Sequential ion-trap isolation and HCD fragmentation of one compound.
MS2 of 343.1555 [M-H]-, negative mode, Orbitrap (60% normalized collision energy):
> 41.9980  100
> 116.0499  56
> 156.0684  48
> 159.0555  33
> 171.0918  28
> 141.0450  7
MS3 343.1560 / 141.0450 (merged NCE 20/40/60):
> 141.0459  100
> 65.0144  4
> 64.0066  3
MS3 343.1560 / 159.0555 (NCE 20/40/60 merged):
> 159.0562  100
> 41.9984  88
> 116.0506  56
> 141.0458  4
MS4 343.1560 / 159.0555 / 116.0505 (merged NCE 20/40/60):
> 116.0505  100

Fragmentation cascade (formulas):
C21H19N4O-, minus C12H14N2O gives C9H5N2-
C21H19N4O-, minus C12H12N2 gives C9H7N2O-, minus CHNO gives C8H6N-
{"formula": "C21H20N4O", "smiles": "Cn1nccc1-c1ccc(CCNC(=O)c2cc3ccccc3[nH]2)cc1"}
